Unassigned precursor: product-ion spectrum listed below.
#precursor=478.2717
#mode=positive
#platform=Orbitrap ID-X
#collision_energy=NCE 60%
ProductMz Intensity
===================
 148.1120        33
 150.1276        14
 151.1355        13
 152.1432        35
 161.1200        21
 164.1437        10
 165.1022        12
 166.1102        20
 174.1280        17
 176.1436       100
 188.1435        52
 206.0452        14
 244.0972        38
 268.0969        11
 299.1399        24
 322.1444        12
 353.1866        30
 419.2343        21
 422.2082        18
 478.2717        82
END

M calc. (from [M+H]+): 478.2717 - 1.0073 = 477.2644 Da
Within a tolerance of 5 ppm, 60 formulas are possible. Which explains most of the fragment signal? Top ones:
C23H38F3N3O2S +1.6 ppm, 100%
C21H35N9O2S +2.1 ppm, 100%
C20H37ClFN7O3 +2.9 ppm, 98%
C28H35N3O4 +3.5 ppm, 100%
Rather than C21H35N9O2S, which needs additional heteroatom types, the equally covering C28H35N3O4 is selected (+3.5 ppm, RDBE 13).
Observed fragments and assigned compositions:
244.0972 C14H14NO3+, loss of C14H22N2O
188.1435 C13H18N+, loss of C15H18N2O4
176.1436 C12H18N+, loss of C16H18N2O4
152.1432 C10H18N+, loss of C18H18N2O4
148.1120 C10H14N+, loss of C18H22N2O4
Product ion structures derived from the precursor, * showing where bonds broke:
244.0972 *CC1(*)C(=O)Nc2c1ccc1c2C(=O)CC(C)(C)O1
Classification: 1-benzopyrans
ID: CC1CCN2CC34CC5(C(=O)Nc6c5ccc5c6C(=O)CC(C)(C)O5)C(C)(C)C3CC12C(=O)N4C  FORMULA: C28H35N3O4
